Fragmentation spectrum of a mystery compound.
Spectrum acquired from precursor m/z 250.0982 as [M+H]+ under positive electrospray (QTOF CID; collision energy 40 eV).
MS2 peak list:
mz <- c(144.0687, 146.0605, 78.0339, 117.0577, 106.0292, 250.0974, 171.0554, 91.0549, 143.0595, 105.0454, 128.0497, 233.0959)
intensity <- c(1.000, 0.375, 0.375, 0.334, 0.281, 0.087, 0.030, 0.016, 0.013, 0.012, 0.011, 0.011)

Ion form [M+H]+; neutral M computed as 250.0982 - 1.0073 = 249.0909.
Q: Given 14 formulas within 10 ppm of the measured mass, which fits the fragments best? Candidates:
C7H13ClFN7 +1.7 ppm, 97%
C12H12FN3O2 -1.7 ppm, 99%
C15H11N3O +2.9 ppm, 99%
C8H8FN9 +9.0 ppm, 71%
Equal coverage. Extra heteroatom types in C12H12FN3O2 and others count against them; C15H11N3O stands (+2.9 ppm, RDBE 12).
Interpreting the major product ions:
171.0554 C10H7N2O+, loss of C5H5N
144.0687 C9H8N2+, loss of C6H4NO
106.0292 C6H4NO+, loss of C9H8N2
78.0339 C5H4N+, loss of C10H8N2O
Interpreted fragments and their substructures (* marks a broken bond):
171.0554 *C(=O)Nc1cccc2ncccc12
144.0687 *Nc1cccc2ncccc12
106.0292 *C(=O)c1cccnc1
78.0339 *c1cccnc1
Compound: O=C(Nc1cccc2ncccc12)c1cccnc1; Formula: C15H11N3O
